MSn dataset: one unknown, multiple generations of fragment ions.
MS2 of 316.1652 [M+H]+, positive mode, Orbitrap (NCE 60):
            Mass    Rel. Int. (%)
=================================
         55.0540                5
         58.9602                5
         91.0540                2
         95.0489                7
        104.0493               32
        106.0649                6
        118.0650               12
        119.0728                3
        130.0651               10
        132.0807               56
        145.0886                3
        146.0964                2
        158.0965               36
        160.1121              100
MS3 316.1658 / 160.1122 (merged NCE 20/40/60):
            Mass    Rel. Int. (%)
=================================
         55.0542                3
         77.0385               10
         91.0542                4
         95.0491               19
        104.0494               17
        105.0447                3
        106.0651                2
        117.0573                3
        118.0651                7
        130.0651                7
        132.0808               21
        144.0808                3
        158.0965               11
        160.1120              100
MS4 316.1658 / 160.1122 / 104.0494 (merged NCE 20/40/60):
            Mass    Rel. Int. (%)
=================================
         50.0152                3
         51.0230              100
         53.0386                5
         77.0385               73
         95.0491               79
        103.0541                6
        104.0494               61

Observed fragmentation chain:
C17H22N3O3+, minus C6H8N2O3 gives C11H14N+, minus C4H8 gives C7H6N+
- Which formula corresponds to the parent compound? C17H21N3O3
- Identity: 2-{[methyl(1-phenylpiperidin-3-yl)amino]methyl}-1,3-oxazole-4-carboxylic acid
- Annotated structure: CN(Cc1nc(C(=O)O)co1)C1CCCN(c2ccccc2)C1
